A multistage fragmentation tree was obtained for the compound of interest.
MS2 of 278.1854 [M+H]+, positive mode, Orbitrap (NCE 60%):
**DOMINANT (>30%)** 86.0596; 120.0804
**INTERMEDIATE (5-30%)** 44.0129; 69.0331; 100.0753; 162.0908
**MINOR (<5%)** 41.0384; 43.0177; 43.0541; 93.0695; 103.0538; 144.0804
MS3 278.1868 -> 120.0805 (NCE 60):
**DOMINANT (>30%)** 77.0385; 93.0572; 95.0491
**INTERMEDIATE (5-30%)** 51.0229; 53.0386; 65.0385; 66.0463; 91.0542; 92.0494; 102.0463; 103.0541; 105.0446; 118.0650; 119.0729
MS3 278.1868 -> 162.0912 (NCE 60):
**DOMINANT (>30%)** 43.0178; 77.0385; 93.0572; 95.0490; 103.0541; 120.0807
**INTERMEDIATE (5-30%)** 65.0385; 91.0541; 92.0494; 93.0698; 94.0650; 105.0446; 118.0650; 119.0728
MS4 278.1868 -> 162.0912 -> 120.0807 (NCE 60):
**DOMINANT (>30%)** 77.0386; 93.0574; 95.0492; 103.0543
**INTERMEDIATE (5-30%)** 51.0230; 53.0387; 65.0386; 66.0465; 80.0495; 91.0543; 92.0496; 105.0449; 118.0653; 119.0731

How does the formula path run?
C15H24N3O2+ -(C7H14N2O2)-> C8H10N+
C15H24N3O2+ -(C5H12N2O)-> C10H12NO+ -(C2H2O)-> C8H10N+
Top-ranked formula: C15H23N3O2
Propose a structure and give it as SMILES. CNCCCC(=O)NC(C)c1cccc(NC(C)=O)c1
